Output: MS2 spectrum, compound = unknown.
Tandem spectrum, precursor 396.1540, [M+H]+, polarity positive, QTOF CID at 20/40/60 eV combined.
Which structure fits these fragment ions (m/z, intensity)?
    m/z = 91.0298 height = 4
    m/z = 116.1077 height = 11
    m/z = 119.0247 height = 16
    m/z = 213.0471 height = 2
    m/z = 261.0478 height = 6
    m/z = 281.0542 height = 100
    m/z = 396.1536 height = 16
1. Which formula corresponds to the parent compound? C19H20F3N3O3
2. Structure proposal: n1cc(NC(=O)N(C)CC2CC(O)C2)ccc1Oc1ccc(C(F)(F)F)cc1
